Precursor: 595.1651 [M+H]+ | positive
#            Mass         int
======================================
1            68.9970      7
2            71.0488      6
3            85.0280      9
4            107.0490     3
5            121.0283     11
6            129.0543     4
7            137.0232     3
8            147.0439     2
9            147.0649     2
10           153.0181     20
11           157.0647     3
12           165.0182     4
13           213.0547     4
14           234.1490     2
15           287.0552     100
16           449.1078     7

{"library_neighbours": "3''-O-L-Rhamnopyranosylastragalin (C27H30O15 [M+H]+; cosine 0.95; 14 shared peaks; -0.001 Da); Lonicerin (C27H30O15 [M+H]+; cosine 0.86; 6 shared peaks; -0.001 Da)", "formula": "C27H30O15", "diagnostic_ions": "153.0181 = flavonoid A-ring RDA ion (1,3A+)", "groups": "phenol, alcohol, glycoside, benzene ring", "smiles": "CC1OC(OC2C(Oc3c(-c4ccc(O)cc4)oc4cc(O)cc(O)c4c3=O)OC(CO)C(O)C2O)C(O)C(O)C1O", "name": "Kaempferol-3-glucorhamnoside", "reported_from": "Ginkgo biloba, Clitoria ternatea, among others", "instrument": "Orbitrap ID-X, MSn scans merged into one pseudo-MS2", "collision_energy": "NCE 15/20/40/60 merged"}
